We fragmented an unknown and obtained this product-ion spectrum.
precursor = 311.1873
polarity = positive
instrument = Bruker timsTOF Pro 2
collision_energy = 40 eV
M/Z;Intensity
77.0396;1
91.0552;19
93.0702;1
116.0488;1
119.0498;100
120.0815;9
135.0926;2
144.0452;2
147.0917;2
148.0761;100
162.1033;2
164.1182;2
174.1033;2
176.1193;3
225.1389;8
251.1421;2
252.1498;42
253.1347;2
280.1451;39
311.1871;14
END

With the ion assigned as [M+H]+, the free molecule has mass 311.1873 - 1.0073 = 310.1800.
Candidates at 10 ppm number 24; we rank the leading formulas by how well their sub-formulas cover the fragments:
C18H22N4O +2.1 ppm, 94%
C15H23FN4O2 -1.5 ppm, 84%
C10H24ClFN8 +1.2 ppm, 72%
Fragments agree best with C18H22N4O, which has 10 rings plus double bonds and a +2.1 ppm error.
Observed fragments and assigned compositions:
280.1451 C17H18N3O+, loss of methylamine (CH5N)
252.1498 C16H18N3+, loss of C2H5NO
176.1193 C10H14N3+, loss of C8H9NO
148.0761 C9H10NO+, loss of C9H13N3
120.0815 C8H10N+, loss of C10H13N3O
119.0498 C8H7O+, loss of C10H16N4
91.0552 C7H7+, loss of C11H16N4O; benzyl/tropylium
Assign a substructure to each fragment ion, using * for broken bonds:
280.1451 *C(=O)c1cccc(CNc2ncnc3c2CCCCC3)c1
252.1498 *c1cccc(CNc2ncnc3c2CCCCC3)c1
176.1193 *CNc1ncnc2c1CCCCC2
148.0761 *Cc1cccc(C(=O)NC)c1
With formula C18H22N4O, the structure that explains the spectrum is CNC(=O)c1cccc(CNc2ncnc3c2CCCCC3)c1.
